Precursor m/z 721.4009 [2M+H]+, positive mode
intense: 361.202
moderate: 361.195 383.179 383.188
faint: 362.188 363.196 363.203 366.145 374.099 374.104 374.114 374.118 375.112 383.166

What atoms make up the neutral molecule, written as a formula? C22H24N4O
Ring/double-bond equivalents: 13
Which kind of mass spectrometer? Bruker timsTOF Pro 2
CE: 20 eV
Collision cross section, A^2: 271.4
